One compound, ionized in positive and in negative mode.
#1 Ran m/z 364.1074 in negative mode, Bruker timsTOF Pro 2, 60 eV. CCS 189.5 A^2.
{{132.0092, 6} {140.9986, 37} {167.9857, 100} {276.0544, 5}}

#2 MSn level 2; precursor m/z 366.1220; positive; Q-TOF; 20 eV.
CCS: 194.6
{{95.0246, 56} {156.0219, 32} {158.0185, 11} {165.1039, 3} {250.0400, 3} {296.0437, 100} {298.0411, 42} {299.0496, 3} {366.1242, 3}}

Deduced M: 365.1147 from 364.1074 as [M-H]-, 365.1147 from 366.1220 as [M+H]+.
Formula	C17H20ClN3O4
Fragments	from the [M-H]- precursor, 276.0544 C13H11ClN3O2-; 167.9857 C7H3ClNO2-; 132.0092 C7H2NO2-
Smiles	CCC(CC)n1nccc1C(=O)Nc1ccc(OCC(=O)O)c(Cl)c1
